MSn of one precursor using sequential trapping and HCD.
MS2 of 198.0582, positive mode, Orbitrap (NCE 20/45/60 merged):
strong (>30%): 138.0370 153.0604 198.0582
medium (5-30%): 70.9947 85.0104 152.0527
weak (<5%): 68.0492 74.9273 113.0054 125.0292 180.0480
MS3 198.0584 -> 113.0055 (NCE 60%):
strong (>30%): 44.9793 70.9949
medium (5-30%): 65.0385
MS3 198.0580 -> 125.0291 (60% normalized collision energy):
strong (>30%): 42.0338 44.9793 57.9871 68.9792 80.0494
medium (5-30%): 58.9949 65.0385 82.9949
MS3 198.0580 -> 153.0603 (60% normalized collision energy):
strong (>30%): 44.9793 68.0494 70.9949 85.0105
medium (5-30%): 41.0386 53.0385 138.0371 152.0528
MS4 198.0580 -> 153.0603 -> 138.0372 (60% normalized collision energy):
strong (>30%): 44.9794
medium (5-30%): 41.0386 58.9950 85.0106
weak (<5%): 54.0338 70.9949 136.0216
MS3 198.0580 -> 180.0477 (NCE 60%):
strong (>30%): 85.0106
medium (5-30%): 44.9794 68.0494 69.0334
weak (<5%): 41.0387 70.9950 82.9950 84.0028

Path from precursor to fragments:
C9H12NO2S+ -(C3H5O2)-> C6H7NS+
C9H12NO2S+ -(CHO2)-> C8H11NS+ -(CH3)-> C7H8NS+
C9H12NO2S+ -(H2O)-> C9H10NOS+
State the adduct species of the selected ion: [M+H]+. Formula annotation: C9H11NO2S. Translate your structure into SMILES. Cc1nc(C2CC2)sc1CC(=O)O.
